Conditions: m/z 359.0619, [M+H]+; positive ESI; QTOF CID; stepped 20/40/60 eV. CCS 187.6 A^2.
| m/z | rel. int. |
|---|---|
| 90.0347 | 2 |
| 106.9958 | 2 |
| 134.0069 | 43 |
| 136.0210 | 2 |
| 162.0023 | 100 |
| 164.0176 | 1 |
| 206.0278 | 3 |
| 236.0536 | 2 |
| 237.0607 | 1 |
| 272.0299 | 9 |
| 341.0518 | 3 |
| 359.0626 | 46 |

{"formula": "C18H15ClN2O2S", "smiles": "O=C(c1ccc2ncsc2c1)N1CCOC(c2cccc(Cl)c2)C1"}
